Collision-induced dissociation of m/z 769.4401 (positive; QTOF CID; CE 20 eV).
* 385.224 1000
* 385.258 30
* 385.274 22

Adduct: [2M+H]+
Neutral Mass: 384.2161
Formula: C21H28N4O3
Fragments: 385.224 C21H29N4O3+
